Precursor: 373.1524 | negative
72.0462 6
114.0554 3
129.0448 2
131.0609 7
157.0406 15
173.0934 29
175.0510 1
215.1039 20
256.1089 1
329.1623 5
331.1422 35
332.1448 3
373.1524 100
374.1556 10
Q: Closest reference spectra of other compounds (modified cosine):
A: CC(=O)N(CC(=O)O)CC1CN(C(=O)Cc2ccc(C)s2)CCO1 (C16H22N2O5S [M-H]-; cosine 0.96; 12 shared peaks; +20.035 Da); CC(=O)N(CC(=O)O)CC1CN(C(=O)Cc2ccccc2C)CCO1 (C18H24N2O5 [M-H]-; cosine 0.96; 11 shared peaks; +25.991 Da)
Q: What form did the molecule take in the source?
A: [M-H]-
Q: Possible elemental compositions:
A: C17H28FN2O2PS (+1.0 ppm), C18H22N4O5 (+1.8 ppm), C17H27ClN2O5 (-3.1 ppm), C10H27ClN8O3S (-5.0 ppm); 95 CHNOPSFCl formulas within 10 ppm
Q: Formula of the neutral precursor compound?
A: C18H22N4O5
Q: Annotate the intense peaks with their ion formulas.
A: 331.1422 C16H19N4O4-; 215.1039 C9H15N2O4-; 173.0934 C7H13N2O3-; 157.0406 C9H5N2O-; 131.0609 C8H7N2-
Q: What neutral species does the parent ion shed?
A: C2H2O (ketene) to 331.1422
Q: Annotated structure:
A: CC(=O)N(CC(=O)O)CC1CN(C(=O)Cc2cn3ccccc3n2)CCO1
Q: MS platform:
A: Bruker timsTOF Pro 2
Q: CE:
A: stepped 20/40/60 eV
Q: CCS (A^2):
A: 184.7
